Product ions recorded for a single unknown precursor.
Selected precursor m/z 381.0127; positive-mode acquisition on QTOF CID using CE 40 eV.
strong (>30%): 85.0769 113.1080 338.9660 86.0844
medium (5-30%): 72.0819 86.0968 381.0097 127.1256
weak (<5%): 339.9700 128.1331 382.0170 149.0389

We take [M+H]+, so the intact neutral weighs 381.0127 - 1.0073 = 380.0054 Da.
Allowing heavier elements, C12H17BrN2O5S fits at +3.3 ppm (RDBE 5).
Consistent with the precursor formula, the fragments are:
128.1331 C7H16N2+, loss of C5H2BrO5S
127.1256 C7H15N2+, loss of C5H3BrO5S
113.1080 C6H13N2+, loss of C6H5BrO5S
86.0968 C5H12N+, loss of C7H6BrNO5S
86.0844 C4H10N2+, loss of C8H8BrO5S
85.0769 C4H9N2+, loss of C8H9BrO5S
72.0819 C4H10N+, loss of C8H8BrNO5S
The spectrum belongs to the C12H17BrN2O5S compound CC(C)N1CCN(S(=O)(=O)c2cc(C(=O)O)oc2Br)CC1.
